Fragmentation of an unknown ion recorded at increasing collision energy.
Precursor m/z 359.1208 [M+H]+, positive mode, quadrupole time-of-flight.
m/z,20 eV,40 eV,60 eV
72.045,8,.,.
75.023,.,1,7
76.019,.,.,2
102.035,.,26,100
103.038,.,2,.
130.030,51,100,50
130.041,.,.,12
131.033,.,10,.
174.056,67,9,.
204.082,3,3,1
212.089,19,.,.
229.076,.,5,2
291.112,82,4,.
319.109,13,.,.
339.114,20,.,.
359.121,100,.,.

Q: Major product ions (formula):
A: 339.114 C19H16FN2O3+, 319.109 C19H15N2O3+, 291.112 C18H15N2O2+, 212.089 C11H12F2NO+, 130.041 C9H6O+
Q: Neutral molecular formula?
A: C19H16F2N2O3
Q: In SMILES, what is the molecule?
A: N#Cc1cccc(C(=O)N2CCOC(c3cccc(OC(F)F)c3)C2)c1
Q: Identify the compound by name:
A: 3-{2-[3-(difluoromethoxy)phenyl]morpholine-4-carbonyl}benzonitrile
